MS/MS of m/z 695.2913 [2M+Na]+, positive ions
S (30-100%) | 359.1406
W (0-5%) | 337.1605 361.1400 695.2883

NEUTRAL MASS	336.1508
FORMULA	C17H24N2O3S
INSTRUMENT	Bruker timsTOF Pro 2
COLLISION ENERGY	20 eV
CCS	256.8
